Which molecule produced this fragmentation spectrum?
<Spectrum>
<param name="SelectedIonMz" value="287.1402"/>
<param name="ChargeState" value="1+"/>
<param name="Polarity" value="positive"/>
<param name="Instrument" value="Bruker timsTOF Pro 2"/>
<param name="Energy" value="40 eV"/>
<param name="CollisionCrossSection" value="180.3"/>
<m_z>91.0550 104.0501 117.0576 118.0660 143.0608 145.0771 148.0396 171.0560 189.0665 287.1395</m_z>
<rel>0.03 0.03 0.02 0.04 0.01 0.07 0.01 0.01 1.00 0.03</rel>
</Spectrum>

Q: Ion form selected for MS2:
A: [M+H]+
Q: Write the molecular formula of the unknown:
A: C16H18N2O3
Q: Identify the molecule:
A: (oxan-4-yl)methyl 4-(1H-imidazol-1-yl)benzoate
Q: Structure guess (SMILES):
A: O=C(OCC1CCOCC1)c1ccc(-n2ccnc2)cc1
